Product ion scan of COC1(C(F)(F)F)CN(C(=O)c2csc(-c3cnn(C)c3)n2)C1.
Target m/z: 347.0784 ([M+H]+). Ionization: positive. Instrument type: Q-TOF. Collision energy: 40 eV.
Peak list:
210.0338:6, 192.0233:100, 164.0280:25, 120.0561:40
Collision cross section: 176.6
